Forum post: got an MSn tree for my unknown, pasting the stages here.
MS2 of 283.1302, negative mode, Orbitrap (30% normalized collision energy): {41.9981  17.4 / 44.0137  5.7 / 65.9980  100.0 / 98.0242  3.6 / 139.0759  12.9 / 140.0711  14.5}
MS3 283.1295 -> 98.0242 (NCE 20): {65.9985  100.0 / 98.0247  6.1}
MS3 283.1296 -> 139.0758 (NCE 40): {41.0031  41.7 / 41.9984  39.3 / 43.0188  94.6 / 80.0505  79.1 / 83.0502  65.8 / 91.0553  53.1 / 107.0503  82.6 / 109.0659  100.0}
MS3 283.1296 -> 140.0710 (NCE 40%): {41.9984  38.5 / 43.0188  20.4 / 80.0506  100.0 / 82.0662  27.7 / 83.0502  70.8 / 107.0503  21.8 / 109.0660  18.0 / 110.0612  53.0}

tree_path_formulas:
C13H19N2O5- -(C9H15NO3)-> C4H4NO2-
C13H19N2O5- -(C5H8N2O3)-> C8H11O2-
C13H19N2O5- -(C6H9NO3)-> C7H10NO2-
Question: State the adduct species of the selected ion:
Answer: [M-H]-
Question: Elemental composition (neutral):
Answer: C13H20N2O5
Question: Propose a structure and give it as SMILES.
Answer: COc1cc(C(=O)NC(CCO)C2CCOCC2)on1
Question: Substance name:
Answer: N-[3-hydroxy-1-(oxan-4-yl)propyl]-3-methoxy-1,2-oxazole-5-carboxamide
